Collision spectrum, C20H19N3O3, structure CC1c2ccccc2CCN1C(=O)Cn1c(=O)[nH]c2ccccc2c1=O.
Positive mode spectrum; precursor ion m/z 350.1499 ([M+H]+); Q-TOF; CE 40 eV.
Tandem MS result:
strong (>30%): 175.051 146.024
medium (5-30%): 148.113 131.086
weak (<5%): 91.054
CCS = 181.3
